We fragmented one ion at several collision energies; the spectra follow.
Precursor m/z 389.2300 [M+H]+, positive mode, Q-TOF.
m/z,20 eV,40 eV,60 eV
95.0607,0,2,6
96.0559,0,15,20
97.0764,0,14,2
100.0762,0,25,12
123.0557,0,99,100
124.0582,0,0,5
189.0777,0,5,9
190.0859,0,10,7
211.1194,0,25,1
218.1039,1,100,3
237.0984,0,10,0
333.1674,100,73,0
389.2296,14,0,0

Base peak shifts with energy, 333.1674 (C15H21N6O3+) first, then 123.0557 (C6H7N2O+) at the top of the ramp.
1. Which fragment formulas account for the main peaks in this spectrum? 333.1674 C15H21N6O3+, 218.1039 C10H12N5O+, 211.1194 C9H15N4O2+, 123.0557 C6H7N2O+, 100.0762 C5H10NO+, 97.0764 C5H9N2+, 96.0559 C4H6N3+
2. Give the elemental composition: C19H28N6O3
3. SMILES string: CCc1c(C(=O)Nc2cnn(CC(=O)N3CCOCC3)c2)cnn1C(C)(C)C
